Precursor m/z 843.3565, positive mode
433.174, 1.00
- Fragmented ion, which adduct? [2M+Na]+
- Give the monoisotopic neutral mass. 410.1842
- Top-ranked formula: C23H26N2O5
- Instrument: Bruker timsTOF Pro 2
- Energy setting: 20/40/60 eV combined
- CCS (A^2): 281.6
